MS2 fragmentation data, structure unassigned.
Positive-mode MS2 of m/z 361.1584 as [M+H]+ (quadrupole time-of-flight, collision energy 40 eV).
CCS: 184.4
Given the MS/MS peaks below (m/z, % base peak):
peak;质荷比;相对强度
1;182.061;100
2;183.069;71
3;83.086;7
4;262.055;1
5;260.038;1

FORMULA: C19H24N2O3S
SMILES: CC(NCc1cccnc1Oc1cccc(S(C)(=O)=O)c1)C1(C)CC1
